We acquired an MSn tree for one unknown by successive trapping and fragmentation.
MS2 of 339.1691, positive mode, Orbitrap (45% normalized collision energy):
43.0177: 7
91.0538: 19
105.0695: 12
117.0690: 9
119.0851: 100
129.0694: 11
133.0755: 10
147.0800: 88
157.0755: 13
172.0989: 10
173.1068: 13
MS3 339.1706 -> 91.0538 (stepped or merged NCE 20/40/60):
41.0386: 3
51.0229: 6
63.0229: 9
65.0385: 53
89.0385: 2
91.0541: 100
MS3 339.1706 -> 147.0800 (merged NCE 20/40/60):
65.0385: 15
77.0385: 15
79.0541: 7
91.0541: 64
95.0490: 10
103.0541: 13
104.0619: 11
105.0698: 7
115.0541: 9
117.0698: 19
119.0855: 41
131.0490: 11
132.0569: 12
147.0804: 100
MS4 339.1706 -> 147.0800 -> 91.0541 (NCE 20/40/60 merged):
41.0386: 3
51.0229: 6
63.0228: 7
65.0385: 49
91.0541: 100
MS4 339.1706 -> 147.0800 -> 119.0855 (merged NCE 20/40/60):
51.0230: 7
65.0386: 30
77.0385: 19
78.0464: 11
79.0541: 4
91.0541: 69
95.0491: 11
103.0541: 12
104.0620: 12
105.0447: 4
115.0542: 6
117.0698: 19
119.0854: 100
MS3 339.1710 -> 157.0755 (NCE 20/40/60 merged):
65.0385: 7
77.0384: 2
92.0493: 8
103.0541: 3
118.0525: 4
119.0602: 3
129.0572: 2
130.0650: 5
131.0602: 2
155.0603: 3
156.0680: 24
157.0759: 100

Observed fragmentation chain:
C20H23N2O3+ -(C13H16N2O3)-> C7H7+
C20H23N2O3+ -(C10H12N2O2)-> C10H11O+ -(C3H4O)-> C7H7+
C20H23N2O3+ -(C10H12N2O2)-> C10H11O+ -(CO)-> C9H11+
C20H23N2O3+ -(C10H14O3)-> C10H9N2+
{"adduct": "[M+H]+", "formula": "C20H22N2O3", "smiles": "c1cccc2nc(C)n(CC(COc3cccc(C)c3)OC(C)=O)c12", "name": "2-(2-methyl-1H-benzimidazol-1-yl)-1-[(3-methylphenoxy)methyl]ethyl acetate"}
